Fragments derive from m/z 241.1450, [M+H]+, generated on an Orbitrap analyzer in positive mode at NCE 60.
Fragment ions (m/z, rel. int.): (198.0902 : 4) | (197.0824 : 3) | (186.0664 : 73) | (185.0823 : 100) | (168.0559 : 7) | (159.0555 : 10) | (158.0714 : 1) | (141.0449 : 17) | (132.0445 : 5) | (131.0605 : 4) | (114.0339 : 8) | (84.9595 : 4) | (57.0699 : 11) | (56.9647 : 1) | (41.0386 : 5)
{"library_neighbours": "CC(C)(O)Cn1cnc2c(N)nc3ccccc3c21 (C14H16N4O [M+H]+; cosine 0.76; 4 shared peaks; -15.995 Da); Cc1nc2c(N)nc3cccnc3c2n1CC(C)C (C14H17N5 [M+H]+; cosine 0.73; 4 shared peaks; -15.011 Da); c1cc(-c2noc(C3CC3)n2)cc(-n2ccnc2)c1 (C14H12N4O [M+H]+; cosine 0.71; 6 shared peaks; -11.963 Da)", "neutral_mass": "240.1375", "formula": "C14H16N4", "neutral_losses": "C4H8 (butene) to 185.0823", "rdbe": "9", "name": "Imiquimod", "smiles": "CC(C)Cn1cnc2c(N)nc3ccccc3c21"}
